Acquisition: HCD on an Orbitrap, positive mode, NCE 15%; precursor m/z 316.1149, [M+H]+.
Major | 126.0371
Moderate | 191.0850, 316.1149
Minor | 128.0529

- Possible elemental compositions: C13H21N3O2S2 (+0.3 ppm), C13H18F5NS (-1.2 ppm), C11H22ClNO7 (-2.7 ppm), C11H26NO3PS2 (-4.9 ppm); 25 CHNOPSFCl formulas within 5 ppm
- Formula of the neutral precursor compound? C13H21N3O2S2
- Proposed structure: N1(S(=O)(=O)C2CC2)CCN(Cc2sc(C)nc2C)CC1
